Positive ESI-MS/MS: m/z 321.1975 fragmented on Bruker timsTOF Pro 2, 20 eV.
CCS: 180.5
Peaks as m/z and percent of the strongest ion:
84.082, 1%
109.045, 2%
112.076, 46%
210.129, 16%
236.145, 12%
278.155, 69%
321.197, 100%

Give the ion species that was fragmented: [M+H]+
What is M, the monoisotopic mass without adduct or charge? 320.1900
Determine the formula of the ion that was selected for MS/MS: C18H26FN2O2+
Annotate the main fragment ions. 278.155 C16H21FNO2+, 236.145 C14H19FNO+, 210.129 C12H17FNO+, 112.076 C6H10NO+
Assignment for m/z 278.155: C16H21FNO2+
Anyone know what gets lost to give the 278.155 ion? C2H5N
Composition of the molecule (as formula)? C18H25FN2O2
Hydrogen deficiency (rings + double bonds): 7
functional_groups: amide; secondary amine; benzene ring; piperidine; pyrrolidine; aryl fluoride
Give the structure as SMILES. CC1NCCC1C(=O)N1CCC(OCc2ccc(F)cc2)CC1
